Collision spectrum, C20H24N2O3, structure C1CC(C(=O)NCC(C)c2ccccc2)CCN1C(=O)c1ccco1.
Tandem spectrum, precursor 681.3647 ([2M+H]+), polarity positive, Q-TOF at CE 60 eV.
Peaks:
95.0123[31] 112.0778[37] 119.0792[17] 119.0882[29] 136.1132[46] 178.0861[100] 205.0993[16] 206.0811[43]
206.0847[39] 206.0974[16]
CCS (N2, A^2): 269.6
